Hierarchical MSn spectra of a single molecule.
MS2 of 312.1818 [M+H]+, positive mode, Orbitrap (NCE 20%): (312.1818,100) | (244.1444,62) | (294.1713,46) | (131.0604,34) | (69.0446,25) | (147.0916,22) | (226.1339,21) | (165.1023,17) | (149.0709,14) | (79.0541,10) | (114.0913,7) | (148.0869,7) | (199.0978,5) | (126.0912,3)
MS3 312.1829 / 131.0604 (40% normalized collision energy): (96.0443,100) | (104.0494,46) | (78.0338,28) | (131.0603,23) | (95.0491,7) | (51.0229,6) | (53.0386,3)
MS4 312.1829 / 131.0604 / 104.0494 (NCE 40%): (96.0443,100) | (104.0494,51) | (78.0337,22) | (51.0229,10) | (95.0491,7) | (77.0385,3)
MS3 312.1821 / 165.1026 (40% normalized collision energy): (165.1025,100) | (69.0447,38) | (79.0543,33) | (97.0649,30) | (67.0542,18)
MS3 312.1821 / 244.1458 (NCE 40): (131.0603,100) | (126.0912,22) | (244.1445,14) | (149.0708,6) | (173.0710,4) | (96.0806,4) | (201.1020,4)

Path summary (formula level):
C17H22N5O+, minus C9H15N3O gives C8H7N2+, minus CHN gives C7H6N+
C17H22N5O+, minus C8H9N3 gives C9H13N2O+
C17H22N5O+, minus C3H4N2 gives C14H18N3O+
{"formula": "C17H21N5O", "smiles": "OC1CC(Cn2cccn2)CC1NCc1cc2ccccn2n1", "name": "rac-(1R,2R)-4-[(1H-pyrazol-1-yl)methyl]-2-[({pyrazolo[1,5-a]pyridin-2-yl}methyl)amino]cyclopentan-1-ol"}
